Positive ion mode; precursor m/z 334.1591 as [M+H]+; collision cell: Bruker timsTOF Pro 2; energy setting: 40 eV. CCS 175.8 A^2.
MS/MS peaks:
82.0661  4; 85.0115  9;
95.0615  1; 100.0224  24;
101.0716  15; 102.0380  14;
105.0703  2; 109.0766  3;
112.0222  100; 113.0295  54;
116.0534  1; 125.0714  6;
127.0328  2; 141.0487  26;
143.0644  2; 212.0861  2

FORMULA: C17H23N3O2S
SMILES: Cc1cccc(C)c1OCCNC(=O)N(C)Cc1scnc1C
